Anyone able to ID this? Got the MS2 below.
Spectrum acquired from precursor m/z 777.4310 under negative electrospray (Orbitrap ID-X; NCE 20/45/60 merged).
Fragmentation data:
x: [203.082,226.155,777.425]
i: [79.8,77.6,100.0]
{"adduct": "[M-H]-", "formula": "C40H58N8O8", "np_class": "Amino acids and Peptides; Oligopeptides; Cyclic peptides", "groups": "lactam, benzene ring, pyrrolidine", "smiles": "CCC(C)C1NC(=O)C2CCCN2C(=O)C2CCCN2C(=O)C2CCCN2C(=O)C(CC(C)C)NC(=O)CNC(=O)CNC(=O)C(Cc2ccccc2)NC1=O", "name": "Heterophyllin B"}
